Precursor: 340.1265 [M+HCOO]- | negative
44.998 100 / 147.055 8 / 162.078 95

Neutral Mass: 295.1281
Formula: C12H17N5O4
Precursor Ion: C13H18N5O6-
Fragments: 162.078 C7H8N5-, 147.055 C6H5N5-
Rdbe: 7
Smiles: CN(C)c1ncnc2c1ncn2C1OC(CO)C(O)C1O
Name: N6,N6-Dimethyladenosine
Instrument: Orbitrap ID-X
Collision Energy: NCE 60%
